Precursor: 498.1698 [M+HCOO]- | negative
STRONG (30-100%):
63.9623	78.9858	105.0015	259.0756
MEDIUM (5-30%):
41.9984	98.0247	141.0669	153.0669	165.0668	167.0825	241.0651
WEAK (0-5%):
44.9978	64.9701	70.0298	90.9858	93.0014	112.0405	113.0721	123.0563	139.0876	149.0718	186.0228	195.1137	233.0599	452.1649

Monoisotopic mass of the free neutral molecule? 453.1722
Suggest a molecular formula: C24H27N3O4S
Functional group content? amide, lactam, sulfone, tertiary amine, benzene ring
Best-matching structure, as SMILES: O=C(NCCN1CCS(=O)(=O)CC1)C1CC(=O)N(c2ccc3c(c2)Cc2ccccc2-3)C1
Instrument: Orbitrap ID-X, MSn scans merged into one pseudo-MS2
Energy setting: stepped or merged NCE 15/20/40/60
